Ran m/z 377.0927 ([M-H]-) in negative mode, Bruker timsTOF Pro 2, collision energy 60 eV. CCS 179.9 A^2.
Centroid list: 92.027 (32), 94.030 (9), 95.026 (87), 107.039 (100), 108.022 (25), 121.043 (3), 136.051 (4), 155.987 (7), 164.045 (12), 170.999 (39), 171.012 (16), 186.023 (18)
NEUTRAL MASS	378.0998
FORMULA	C16H18N4O5S
SMILES	COc1ccc(S(=O)(=O)N2CCN(C(=O)c3ccc(=O)[nH]n3)CC2)cc1
